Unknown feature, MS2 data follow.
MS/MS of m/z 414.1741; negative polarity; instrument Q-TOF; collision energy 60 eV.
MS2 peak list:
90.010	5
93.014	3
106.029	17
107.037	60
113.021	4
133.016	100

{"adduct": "[M-H]-", "neutral_mass": "415.1820", "precursor_ion": "C21H22F2N5O2-", "fragments": "133.016 C5HN4O-, 113.021 C6H3F2-, 106.029 C6H4NO-, 90.010 C4N3-", "formula": "C21H23F2N5O2", "rdbe": "12", "groups": "amide, nitrile, benzene ring, piperidine, pyrazole, aryl fluoride", "smiles": "c1(C(=O)N2CCC(C(=O)Nc3nn(C(C)(C)C)cc3C#N)CC2)ccc(F)cc1F"}
